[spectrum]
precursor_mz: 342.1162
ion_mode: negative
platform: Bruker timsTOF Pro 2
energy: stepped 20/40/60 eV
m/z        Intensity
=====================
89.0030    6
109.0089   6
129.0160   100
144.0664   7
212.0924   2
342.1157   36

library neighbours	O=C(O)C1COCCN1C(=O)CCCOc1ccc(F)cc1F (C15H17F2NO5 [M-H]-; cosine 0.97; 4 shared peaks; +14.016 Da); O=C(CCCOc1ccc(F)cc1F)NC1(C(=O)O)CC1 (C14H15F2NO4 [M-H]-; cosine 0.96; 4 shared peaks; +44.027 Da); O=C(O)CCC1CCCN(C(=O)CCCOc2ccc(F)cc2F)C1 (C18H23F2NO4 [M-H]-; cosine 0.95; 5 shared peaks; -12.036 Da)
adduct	[M-H]-
formula	C16H19F2NO5
smiles	O=C(O)CC1CN(C(=O)CCCOc2ccc(F)cc2F)CCO1
name	2-{4-[4-(2,4-difluorophenoxy)butanoyl]morpholin-2-yl}acetic acid
